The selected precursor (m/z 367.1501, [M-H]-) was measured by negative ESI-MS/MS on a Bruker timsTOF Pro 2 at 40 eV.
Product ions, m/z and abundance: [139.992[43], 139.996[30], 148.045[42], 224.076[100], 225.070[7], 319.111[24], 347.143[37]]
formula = C18H25FN2O3S
smiles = O=C(NC1CCCCC1F)c1ccc(S(=O)(=O)N2CCCCC2)cc1
